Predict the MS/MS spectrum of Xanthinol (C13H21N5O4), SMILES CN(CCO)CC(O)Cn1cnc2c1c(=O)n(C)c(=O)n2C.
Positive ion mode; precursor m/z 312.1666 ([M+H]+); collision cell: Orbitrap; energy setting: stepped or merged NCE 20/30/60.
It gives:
42.0337 4 C2H4N+
44.0493 4 C2H6N+
57.0332 4 C3H5O+
58.0649 7 C3H8N+
70.0648 9 C4H8N+
84.0440 57 C4H6NO+
86.0961 9 C5H12N+
88.0754 12 C4H10NO+
107.0601 8
114.0912 45 C6H12NO+
132.1018 45 C6H14NO2+
134.0711 12
152.0816 7
162.0661 8
181.0720 4 C7H9N4O2+
198.0872 12
219.0877 20 C10H11N4O2+
237.0982 32 C10H13N4O3+
294.1564 4 C13H20N5O3+
312.1669 100 C13H22N5O4+
